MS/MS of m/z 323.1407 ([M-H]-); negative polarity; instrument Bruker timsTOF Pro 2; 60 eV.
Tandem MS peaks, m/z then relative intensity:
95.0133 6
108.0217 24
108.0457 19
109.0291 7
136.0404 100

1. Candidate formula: C19H20N2O3
2. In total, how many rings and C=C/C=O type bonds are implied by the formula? 11
3. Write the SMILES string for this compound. COc1ccc(N(C)C(=O)c2c(C)[nH]c3ccccc23)cc1OC
